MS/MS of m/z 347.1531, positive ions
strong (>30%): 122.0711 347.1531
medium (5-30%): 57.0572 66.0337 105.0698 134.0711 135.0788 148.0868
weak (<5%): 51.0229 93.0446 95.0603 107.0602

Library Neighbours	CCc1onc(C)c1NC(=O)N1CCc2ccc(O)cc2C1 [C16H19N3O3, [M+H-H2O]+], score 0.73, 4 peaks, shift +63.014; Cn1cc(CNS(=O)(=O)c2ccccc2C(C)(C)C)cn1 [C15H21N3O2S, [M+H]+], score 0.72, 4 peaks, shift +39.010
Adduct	[M+H]+
Neutral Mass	346.1463
Candidate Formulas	C12H23ClN8S (+1.0 ppm), C17H22N4O2S (-1.5 ppm), C9H21ClF2N8O2 (+4.1 ppm), C14H23FN4O3S (-4.8 ppm); 34 CHNOPSFCl formulas within 5 ppm
Formula	C17H22N4O2S
Smiles	c1cc(N2CC(N(C)S(=O)(=O)CCc3ccccc3)C2)nnc1C
Instrument	Orbitrap ID-X, MSn scans merged into one pseudo-MS2
Collision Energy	stepped or merged NCE 20/40/45/60
